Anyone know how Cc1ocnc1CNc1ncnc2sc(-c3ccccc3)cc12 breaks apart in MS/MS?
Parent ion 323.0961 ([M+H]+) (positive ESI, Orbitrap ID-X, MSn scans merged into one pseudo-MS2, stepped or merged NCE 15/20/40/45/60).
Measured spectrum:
43.018 15
69.033 24
96.044 45
140.049 14
168.068 3
211.032 21
228.059 51
323.096 100
